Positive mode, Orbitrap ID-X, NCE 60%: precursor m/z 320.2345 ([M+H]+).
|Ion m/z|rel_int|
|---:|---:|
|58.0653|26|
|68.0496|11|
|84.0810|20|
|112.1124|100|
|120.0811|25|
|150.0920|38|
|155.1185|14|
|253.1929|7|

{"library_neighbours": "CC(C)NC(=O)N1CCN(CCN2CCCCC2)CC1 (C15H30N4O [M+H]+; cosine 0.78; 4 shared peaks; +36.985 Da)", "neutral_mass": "319.2260", "formula": "C18H29N3O2", "precursor_ion": "C18H30N3O2+", "smiles": "c1ccn(C2(CC(=O)NCC3CCCN3CC)CCOCC2)c1"}
